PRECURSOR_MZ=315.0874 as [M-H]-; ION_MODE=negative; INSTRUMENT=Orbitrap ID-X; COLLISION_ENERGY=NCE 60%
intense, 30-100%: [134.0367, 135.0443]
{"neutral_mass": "316.0947", "candidate_formulas": "C17H16O6 (0.0 ppm), C9H20N2O8S (+2.0 ppm), C12H17ClN4O4 (+2.7 ppm), C10H19ClF2N4OS (+3.4 ppm); 34 CHNOPSFCl formulas within 5 ppm", "formula": "C17H16O6", "class": "Phenylpropanoids and polyketides / Flavonoids", "name": "Persicogenin", "smiles": "COc1cc(O)c2c(c1)OC(c1ccc(OC)c(O)c1)CC2=O"}
